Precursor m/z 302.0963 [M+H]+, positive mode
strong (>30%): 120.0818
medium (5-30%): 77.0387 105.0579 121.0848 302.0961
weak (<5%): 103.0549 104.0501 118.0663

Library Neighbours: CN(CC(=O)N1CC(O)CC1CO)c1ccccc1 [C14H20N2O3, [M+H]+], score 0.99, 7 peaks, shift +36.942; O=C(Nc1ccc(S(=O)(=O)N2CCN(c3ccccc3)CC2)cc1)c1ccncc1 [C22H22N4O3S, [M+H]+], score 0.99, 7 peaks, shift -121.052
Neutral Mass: 301.0885
Candidate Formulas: C15H15N3O2S (+1.7 ppm), C8H12FN9OS (+6.9 ppm), C17H13F2NO2 (-8.0 ppm), C11H21ClFNO3S (-8.1 ppm); 45 CHNOPSFCl formulas within 10 ppm
Formula: C15H15N3O2S
Fragments: 120.0818 C8H10N+, 118.0663 C8H8N+, 105.0579 C7H7N+, 104.0501 C7H6N+, 77.0387 C6H5+
Smiles: CN(CC1=Nc2ccccc2S(=O)(=O)N1)c1ccccc1
Instrument: Bruker timsTOF Pro 2
Collision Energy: stepped 20/40/60 eV
Ccs: 170.9
